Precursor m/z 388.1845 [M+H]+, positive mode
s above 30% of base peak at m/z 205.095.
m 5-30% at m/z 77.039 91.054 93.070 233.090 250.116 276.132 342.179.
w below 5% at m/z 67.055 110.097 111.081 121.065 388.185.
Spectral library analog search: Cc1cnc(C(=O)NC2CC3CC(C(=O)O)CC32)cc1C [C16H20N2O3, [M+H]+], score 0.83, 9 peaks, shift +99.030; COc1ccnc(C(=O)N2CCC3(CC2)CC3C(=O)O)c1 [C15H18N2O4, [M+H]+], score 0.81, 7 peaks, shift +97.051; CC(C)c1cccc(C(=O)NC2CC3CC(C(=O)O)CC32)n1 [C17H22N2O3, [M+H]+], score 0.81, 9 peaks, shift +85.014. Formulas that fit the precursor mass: C13H30N3O8P (+0.4 ppm), C18H24F3N3O3 (+0.6 ppm), C20H25N3O5 (-5.7 ppm), C16H21F4N7 (-5.8 ppm); 81 CHNOPSFCl formulas within 10 ppm. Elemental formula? C18H24F3N3O3. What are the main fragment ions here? 342.179 C17H23F3N3O+; 276.132 C12H17F3N3O+; 250.116 C10H15F3N3O+; 233.090 C10H12F3N2O+; 205.095 C9H12F3N2+; 93.070 C7H9+; 91.054 C7H7+; 77.039 C6H5+. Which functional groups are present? carboxylic acid, amide, pyrazole, trifluoromethyl. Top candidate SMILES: Cc1nn(CC(F)(F)F)c(C)c1C(C)C(=O)NC1CC2CC(C(=O)O)CC21. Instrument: Bruker timsTOF Pro 2. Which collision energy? 40 eV. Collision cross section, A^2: 180.6.
